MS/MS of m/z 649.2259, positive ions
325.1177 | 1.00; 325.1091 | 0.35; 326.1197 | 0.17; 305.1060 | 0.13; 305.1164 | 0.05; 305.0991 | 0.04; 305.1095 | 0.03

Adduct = [2M+H]+
Formula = C16H15F3N2O2
Smiles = Cc1cc(C(=O)N2CCC(c3cccc(C(F)(F)F)c3)C2)on1
Instrument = Bruker timsTOF Pro 2
Collision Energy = 40 eV
Ccs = 248.6
